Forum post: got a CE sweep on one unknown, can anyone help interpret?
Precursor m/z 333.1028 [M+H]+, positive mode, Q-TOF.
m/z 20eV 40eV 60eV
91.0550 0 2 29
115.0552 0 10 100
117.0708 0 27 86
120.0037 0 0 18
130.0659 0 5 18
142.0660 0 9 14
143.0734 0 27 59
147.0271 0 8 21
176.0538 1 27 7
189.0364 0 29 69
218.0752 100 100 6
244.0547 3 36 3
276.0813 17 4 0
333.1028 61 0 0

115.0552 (C9H7+) becomes the base peak at high energy, while 218.0752 (C11H12N3S+) holds that role at low energy.
FRAGMENTS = 244.0547 C12H10N3OS+; 218.0752 C11H12N3S+; 117.0708 C9H9+; 115.0552 C9H7+; 91.0550 C7H7+
FORMULA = C15H16N4O3S
SMILES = COC(=O)NCC(=O)Nc1nnc(C2(c3ccccc3)CC2)s1
NAME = methyl N-({[5-(1-phenylcyclopropyl)-1,3,4-thiadiazol-2-yl]carbamoyl}methyl)carbamate
